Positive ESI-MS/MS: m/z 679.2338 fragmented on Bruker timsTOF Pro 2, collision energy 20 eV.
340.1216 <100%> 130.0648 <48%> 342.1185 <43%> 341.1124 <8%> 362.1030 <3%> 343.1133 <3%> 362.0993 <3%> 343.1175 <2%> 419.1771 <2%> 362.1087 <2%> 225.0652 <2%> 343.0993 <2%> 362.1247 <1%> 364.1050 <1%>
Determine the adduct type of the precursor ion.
[2M+H]+
Monoisotopic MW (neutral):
339.1138
Chemical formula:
C19H18ClN3O
Give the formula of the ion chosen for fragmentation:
C38H37Cl2N6O2+
Connectivity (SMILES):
O=C1C(NCc2cccc3[nH]ccc23)CCN1c1ccc(Cl)cc1
